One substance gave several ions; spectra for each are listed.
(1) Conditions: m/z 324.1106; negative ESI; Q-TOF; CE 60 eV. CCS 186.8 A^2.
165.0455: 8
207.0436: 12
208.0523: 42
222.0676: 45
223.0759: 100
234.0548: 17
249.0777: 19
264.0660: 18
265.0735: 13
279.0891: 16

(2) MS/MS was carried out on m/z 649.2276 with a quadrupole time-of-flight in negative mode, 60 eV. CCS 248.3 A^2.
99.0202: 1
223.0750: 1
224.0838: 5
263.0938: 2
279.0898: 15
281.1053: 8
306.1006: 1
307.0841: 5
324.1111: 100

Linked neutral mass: 325.1179 from 324.1106 as [M-H]-, 325.1174 from 649.2276 as [2M-H]-
Question: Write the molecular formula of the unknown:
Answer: C16H15N5O3
Question: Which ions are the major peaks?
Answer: from the [2M-H]- precursor, 324.1111 C16H14N5O3-, 307.0841 C16H11N4O3-, 281.1053 C15H13N4O2-, 279.0898 C15H11N4O2-, 224.0838 C13H10N3O-
Question: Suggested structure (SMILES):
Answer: Cn1c(=O)[nH]c2ncc(-c3cccc(C(=O)NCC(N)=O)c3)cc21
Question: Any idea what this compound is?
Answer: 2-[(3-{1-methyl-2-oxo-1H,2H,3H-imidazo[4,5-b]pyridin-6-yl}phenyl)formamido]acetamide
